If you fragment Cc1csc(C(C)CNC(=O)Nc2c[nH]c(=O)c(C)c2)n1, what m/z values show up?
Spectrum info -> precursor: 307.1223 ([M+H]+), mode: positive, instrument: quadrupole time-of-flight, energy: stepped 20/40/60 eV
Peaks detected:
* 151.0510|1000
* 140.0536|900
* 183.0593|830
* 157.0803|580
* 128.0536|519
* 133.0403|235
* 125.0715|127
* 127.0453|116
* 126.0380|113
* 113.0300|105
* 307.1230|86
* 112.0223|79
